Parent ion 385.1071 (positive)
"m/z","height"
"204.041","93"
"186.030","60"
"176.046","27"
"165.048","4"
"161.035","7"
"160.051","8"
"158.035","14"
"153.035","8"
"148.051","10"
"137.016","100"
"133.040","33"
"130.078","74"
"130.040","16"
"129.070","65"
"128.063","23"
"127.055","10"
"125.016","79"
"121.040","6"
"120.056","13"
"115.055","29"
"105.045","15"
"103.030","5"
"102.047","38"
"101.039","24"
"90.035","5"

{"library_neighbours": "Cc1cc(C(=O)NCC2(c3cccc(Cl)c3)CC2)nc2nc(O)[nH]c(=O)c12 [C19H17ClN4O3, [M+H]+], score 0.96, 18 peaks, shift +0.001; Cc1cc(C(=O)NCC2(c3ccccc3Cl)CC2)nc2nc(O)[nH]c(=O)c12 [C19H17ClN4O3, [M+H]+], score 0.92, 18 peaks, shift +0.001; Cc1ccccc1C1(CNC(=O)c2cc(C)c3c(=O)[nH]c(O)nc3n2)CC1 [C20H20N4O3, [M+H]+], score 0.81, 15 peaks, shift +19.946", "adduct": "[M+H]+", "formula": "C19H17ClN4O3", "name": "N-{[1-(4-chlorophenyl)cyclopropyl]methyl}-2-hydroxy-5-methyl-4-oxo-3H,4H-pyrido[2,3-d]pyrimidine-7-carboxamide", "smiles": "Cc1cc(C(=O)NCC2(c3ccc(Cl)cc3)CC2)nc2nc(O)[nH]c(=O)c12", "instrument": "Bruker timsTOF Pro 2", "collision_energy": "60 eV", "ccs": "186.4"}
